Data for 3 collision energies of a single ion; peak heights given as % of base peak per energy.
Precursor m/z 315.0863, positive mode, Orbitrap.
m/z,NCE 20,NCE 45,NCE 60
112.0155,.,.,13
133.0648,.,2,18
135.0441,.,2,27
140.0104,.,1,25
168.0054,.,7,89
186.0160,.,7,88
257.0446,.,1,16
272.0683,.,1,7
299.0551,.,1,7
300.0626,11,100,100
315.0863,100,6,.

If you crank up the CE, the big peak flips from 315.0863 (C17H15O6+) to 300.0626 (C16H12O6+).
In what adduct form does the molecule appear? [M+H]+. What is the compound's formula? C17H14O6. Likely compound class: Phenylpropanoids and polyketides > Flavonoids. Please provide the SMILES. COc1ccc(-c2cc(=O)c3c(O)c(OC)c(O)cc3o2)cc1. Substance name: Pectolinarigenin.
